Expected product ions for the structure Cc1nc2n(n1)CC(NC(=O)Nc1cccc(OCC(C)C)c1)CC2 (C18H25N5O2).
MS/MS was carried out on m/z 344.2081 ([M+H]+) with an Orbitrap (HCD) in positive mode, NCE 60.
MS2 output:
68.049: 10.3 [C4H6N+]; 97.063: 12.3 [C4H7N3+]; 110.060: 16.4 [C6H8NO+]; 134.071: 7.6 [C7H8N3+]; 136.087: 63.7 [C7H10N3+]; 179.092: 100.0 [C8H11N4O+]
